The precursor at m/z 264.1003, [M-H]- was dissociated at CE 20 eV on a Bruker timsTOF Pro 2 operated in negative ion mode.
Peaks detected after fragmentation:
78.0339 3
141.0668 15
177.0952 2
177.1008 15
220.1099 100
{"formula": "C12H15N3O4", "smiles": "CC(C)C(NC(=O)c1cccc(C(=O)O)n1)C(N)=O", "name": "6-[(1-carbamoyl-2-methylpropyl)carbamoyl]pyridine-2-carboxylic acid"}
